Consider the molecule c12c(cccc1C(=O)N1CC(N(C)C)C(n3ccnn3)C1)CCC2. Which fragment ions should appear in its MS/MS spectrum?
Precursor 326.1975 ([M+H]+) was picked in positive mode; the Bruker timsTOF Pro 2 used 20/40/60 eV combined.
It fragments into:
[145.0657 100]
[117.0705 42]
[115.0548 29]
[326.1981 27]
[283.1688 13]
[91.0549 12]
[257.1665 4]
Ion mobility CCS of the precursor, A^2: 178.3
